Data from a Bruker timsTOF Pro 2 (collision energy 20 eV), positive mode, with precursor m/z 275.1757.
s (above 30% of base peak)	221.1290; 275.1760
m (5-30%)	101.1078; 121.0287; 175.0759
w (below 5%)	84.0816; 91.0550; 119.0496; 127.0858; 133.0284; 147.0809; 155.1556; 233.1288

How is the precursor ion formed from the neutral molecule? [M+H]+. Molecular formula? C16H22N2O2. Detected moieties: amide, primary amine, benzene ring, pyrrolidine. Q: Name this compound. 1-{1-[2-(cyclopropylmethoxy)benzoyl]pyrrolidin-3-yl}methanamine. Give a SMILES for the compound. NCC1CCN(C(=O)c2ccccc2OCC2CC2)C1.
